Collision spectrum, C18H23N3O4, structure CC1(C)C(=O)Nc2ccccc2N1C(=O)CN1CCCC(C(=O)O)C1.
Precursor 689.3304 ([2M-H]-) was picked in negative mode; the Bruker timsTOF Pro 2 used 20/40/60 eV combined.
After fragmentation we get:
124.076: 6 | 140.072: 40 | 157.077: 4 | 168.067: 23 | 175.088: 16
344.163: 100 | 689.331: 2
Ion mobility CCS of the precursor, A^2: 249.5
